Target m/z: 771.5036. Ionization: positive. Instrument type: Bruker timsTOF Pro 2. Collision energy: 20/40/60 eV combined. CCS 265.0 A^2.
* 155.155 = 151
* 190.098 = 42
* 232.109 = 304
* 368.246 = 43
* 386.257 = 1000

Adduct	[2M+H]+
Neutral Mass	385.2478
Formula	C21H31N5O2
Fragments	386.257 C21H32N5O2+; 232.109 C12H14N3O2+; 155.155 C9H19N2+
Rdbe	9
Groups	amide, tertiary amine, pyridine, pyrrolidine, pyrazole
Smiles	Cc1nn(C)c2[nH]c(=O)c(CCC(=O)N3CCC(CN4CCCC4)C3)c(C)c12
